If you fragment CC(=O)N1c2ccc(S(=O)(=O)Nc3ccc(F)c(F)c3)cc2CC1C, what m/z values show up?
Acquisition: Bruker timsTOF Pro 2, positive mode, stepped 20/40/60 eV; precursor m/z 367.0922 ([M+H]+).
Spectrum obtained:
Medium (5-30%):
91.0544; 117.0578; 132.0812; 148.0759
Tall (above 30% of base peak):
118.0656; 133.0888; 175.0998; 367.0933
Collision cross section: 186.8
